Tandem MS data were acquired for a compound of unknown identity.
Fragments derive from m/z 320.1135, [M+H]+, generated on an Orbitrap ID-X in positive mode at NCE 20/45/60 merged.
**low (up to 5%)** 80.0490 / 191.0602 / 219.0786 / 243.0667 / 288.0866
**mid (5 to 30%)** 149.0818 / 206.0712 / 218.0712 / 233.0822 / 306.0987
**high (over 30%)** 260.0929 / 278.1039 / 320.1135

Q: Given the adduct [M+H]+, what is the neutral mass? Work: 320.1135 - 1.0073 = 319.1062 Da.
Exam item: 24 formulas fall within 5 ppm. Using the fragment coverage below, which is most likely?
C9H17N7O4S -0.2 ppm, 100%
C11H20F3NO4S -0.9 ppm, 87%
C9H14F5N5O2 -1.7 ppm, 97%
C17H13N5O2 -2.2 ppm, 100%
C10H18F4N3O2P -3.3 ppm, 97%
Tie-break: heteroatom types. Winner C17H13N5O2 (-2.2 ppm, RDBE 14); runner-up C9H17N7O4S needs more element kinds.
Taking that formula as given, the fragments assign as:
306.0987 C16H12N5O2+, loss of CH2
278.1039 C15H12N5O+, loss of C2H2O
260.0929 C15H10N5+, loss of C2H4O2
Verdict: COC(=O)c1cc2c([nH]c3ccccc32)c(-c2ccnc(N)n2)n1 (formula C17H13N5O2).
